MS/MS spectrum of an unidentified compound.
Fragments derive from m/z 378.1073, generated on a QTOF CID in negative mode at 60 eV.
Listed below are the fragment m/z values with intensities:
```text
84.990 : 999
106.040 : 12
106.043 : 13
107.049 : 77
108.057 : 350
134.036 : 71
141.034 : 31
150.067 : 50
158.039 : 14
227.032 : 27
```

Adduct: [M-H]-. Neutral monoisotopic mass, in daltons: 379.1144. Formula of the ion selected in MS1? C18H15F3N3O3-. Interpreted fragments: 150.067 C7H8N3O-, 134.036 C6H4N3O-, 108.057 C5H6N3-, 107.049 C7H7O-, 84.990 CF3O-. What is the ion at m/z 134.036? C6H4N3O-. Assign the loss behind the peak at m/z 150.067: C11H7F3O2. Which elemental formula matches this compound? C18H16F3N3O3. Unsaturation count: 11. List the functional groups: amide, benzene ring, pyridine, trifluoromethyl. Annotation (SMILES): CC(=O)Nc1ccc(NC(=O)C2CC2c2ccc(OC(F)(F)F)cc2)nc1. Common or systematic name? (1R,2R)-N-(5-acetamidopyridin-2-yl)-2-[4-(trifluoromethoxy)phenyl]cyclopropane-1-carboxamide.
